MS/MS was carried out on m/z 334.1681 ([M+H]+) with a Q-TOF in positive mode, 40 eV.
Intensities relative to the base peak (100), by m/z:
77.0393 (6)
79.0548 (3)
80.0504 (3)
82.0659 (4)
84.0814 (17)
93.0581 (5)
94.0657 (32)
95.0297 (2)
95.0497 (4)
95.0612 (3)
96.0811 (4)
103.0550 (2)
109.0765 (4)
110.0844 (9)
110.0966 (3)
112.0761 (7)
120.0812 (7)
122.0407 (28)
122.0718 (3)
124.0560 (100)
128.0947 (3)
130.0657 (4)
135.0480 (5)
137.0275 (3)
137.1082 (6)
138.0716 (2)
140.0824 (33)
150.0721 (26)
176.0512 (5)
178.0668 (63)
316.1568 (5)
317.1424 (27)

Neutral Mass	333.1601
Fragments	317.1424 C16H18FN4O2+; 178.0668 C10H9FNO+; 150.0721 C9H9FN+; 124.0560 C7H7FN+; 122.0407 C7H5FN+
Formula	C16H20FN5O2
Rdbe	9
Smiles	NCC(O)CCc1cn(C2CCN(c3ccccc3F)C2=O)nn1
Name	3-[4-(4-amino-3-hydroxybutyl)-1H-1,2,3-triazol-1-yl]-1-(2-fluorophenyl)pyrrolidin-2-one
